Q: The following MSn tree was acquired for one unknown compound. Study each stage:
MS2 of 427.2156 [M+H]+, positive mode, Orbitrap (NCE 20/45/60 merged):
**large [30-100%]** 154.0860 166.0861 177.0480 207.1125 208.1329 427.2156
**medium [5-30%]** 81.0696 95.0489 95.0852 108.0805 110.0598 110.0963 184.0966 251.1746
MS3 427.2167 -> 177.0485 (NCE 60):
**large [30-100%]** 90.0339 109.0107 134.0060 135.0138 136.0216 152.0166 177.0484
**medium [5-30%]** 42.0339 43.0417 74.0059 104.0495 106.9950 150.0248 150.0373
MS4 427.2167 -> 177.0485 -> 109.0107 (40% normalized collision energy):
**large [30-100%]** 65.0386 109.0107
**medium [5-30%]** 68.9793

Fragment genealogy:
C23H31N4O2S+ -(C14H22N2O2)-> C9H9N2S+
{"formula": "C23H30N4O2S", "class": "Diazinanes / Piperazines", "name": "Perospirone", "smiles": "O=C1C2CCCCC2C(=O)N1CCCCN1CCN(c2nsc3ccccc23)CC1"}
